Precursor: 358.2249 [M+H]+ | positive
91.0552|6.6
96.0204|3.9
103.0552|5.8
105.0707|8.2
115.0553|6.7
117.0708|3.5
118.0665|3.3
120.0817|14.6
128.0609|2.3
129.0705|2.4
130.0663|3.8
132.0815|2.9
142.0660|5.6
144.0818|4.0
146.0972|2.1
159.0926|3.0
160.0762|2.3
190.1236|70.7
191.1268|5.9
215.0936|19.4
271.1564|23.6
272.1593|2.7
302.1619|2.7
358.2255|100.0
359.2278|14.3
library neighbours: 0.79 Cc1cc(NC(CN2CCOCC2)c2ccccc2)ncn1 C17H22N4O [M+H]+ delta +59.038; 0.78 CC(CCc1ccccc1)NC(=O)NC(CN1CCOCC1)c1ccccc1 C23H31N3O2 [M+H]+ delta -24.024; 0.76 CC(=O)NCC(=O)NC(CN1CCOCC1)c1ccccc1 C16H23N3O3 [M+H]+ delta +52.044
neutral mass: 357.2165
formula: C19H27N5O2
smiles: CC(C)(C)n1cc(C(=O)NC(CN2CCOCC2)c2ccccc2)nn1
instrument: Bruker timsTOF Pro 2
collision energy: stepped 20/40/60 eV
ccs: 196.1
